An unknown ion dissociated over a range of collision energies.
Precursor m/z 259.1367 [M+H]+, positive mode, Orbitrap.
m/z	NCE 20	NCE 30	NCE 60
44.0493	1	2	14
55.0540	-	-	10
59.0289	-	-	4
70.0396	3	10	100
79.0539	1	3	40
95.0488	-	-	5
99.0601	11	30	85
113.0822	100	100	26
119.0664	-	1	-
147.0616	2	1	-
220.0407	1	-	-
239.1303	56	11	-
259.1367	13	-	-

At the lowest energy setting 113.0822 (C4H9N4+) is the base peak; at the highest, 70.0396 (C2H4N3+) is.
Proposed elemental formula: C11H16F2N4O
Which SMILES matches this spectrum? CN(Cc1ncn[nH]1)C(=O)C1CCC(F)(F)CC1
Proper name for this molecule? 4,4-difluoro-N-methyl-N-[(4H-1,2,4-triazol-3-yl)methyl]cyclohexane-1-carboxamide
